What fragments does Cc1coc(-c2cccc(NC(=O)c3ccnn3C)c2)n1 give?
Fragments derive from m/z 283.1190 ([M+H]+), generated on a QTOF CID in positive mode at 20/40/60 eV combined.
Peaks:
77.038 | 3 [C6H5+]
83.060 | 19 [C4H7N2+]
89.039 | 2
90.034 | 2 [C6H4N+]
103.054 | 2
109.040 | 47 [C5H5N2O+]
132.045 | 8
145.040 | 7
158.061 | 8 [C10H8NO+]
173.071 | 7 [C10H9N2O+]
201.067 | 36 [C11H9N2O2+]
283.120 | 100 [C15H15N4O2+]
Ion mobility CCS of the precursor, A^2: 170.6
